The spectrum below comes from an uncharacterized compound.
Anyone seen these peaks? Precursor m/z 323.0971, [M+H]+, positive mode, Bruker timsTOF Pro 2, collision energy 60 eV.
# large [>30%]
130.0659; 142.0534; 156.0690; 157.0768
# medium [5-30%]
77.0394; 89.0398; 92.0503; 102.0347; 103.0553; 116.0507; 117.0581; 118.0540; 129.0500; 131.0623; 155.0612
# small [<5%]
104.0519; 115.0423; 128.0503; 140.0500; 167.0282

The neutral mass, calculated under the [M+H]+ assumption, is 323.0971 - 1.0073 = 322.0898 Da.
Formula: C17H14N4OS, +3.1 ppm, RDBE 13 (one of 73 candidates at 10 ppm).
Working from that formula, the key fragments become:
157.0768 C10H9N2+, loss of C7H6N2OS
156.0690 C10H8N2+, loss of C7H7N2OS
155.0612 C10H7N2+, loss of C7H8N2OS
142.0534 C9H6N2+, loss of C8H9N2OS
77.0394 C6H5+, loss of C11H10N4OS; phenyl
Substructure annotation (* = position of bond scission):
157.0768 *Cc1nc2ccccc2nc1C
156.0690 *Cc1nc2ccccc2nc1C
155.0612 *Cc1nc2ccccc2nc1C
142.0534 *c1nc2ccccc2nc1C
The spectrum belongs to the C17H14N4OS compound Cc1nc2ccccc2nc1Cn1cnc2c(C)csc2c1=O.
